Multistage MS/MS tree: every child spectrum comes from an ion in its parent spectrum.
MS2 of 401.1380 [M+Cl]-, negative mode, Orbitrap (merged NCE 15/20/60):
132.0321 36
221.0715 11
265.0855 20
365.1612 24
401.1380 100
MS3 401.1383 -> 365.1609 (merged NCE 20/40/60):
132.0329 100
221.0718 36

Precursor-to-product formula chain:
C20H22ClN4O3- -(ClH)-> C20H21N4O3-
Top-ranked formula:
C20H22N4O3
SMILES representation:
O=C(NCc1ccccc1)Nc1ccc2onc(CN3CCOCC3)c2c1
